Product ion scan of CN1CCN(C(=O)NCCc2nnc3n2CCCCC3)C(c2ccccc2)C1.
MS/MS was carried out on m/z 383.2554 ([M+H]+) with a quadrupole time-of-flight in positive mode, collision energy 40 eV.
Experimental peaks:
strong (>30%): 207.125 [C10H15N4O+]
medium (5-30%): 134.097 [C9H12N+] 177.140 [C11H17N2+]
weak (<5%): 164.118 [C9H14N3+]
